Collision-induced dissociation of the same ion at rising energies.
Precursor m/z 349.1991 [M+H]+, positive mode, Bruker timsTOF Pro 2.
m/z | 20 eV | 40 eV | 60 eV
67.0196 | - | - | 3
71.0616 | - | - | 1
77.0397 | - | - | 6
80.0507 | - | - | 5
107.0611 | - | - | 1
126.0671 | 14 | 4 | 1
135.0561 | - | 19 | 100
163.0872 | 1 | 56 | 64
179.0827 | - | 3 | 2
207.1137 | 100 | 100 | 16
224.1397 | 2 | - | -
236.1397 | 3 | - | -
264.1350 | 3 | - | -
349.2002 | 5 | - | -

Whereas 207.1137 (C11H15N2O2+) is the most intense fragment under gentle conditions, 135.0561 (C7H7N2O+) prevails under harsh ones.
Formula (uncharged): C16H24N6O3
Tentative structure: CCn1nc(C(=O)NCc2nc(N(C)C)no2)c2c1C(C)OC(C)C2
